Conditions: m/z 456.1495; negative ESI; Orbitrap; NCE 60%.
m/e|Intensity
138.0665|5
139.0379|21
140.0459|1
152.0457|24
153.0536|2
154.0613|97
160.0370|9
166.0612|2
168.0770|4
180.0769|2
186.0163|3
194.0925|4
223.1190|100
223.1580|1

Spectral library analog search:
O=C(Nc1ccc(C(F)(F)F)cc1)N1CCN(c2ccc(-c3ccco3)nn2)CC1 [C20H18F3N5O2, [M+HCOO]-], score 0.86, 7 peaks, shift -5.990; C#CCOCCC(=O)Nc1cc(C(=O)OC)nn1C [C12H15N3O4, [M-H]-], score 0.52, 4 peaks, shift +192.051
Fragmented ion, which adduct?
[M+HCOO]-
Possible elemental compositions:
C18H20F3N5O3 (-1.3 ppm), C13H29ClF3N5S2 (+1.9 ppm), C16H20ClF2N9 (+3.6 ppm), C20H23F2NO6 (+4.8 ppm); 70 CHNOPSFCl formulas within 5 ppm
Formula:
C18H20F3N5O3
Which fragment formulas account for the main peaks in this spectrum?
223.1190 C10H15N4O2-
SMILES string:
COc1cc(N2CCN(C(=O)Nc3cccc(C(F)(F)F)c3)CC2)nc(OC)n1
